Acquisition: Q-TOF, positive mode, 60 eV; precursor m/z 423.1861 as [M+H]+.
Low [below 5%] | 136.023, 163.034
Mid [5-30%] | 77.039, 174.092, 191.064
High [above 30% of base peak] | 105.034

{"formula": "C23H26N4O2S", "smiles": "C(=O)(NC1CCN(CC(=O)N(CC)c2nc3ccccc3s2)CC1)c1ccccc1"}
